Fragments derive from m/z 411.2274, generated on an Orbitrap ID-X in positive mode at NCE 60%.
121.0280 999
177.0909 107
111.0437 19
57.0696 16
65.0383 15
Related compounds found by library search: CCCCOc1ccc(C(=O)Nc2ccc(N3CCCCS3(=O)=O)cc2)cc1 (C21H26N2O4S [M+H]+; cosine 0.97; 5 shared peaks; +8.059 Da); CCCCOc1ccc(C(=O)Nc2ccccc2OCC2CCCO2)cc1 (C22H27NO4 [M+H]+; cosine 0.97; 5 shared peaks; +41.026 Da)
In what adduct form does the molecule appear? [M+H]+
Monoisotopic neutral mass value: 410.2206
Molecular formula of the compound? C24H30N2O4
Fragment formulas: 177.0909 C11H13O2+; 121.0280 C7H5O2+
Unsaturation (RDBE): 11
Substructures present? amide, carbamate, benzene ring, piperidine
Give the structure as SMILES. c1ccc(OC(=O)N2CCC(CNC(=O)c3ccc(OCCCC)cc3)CC2)cc1
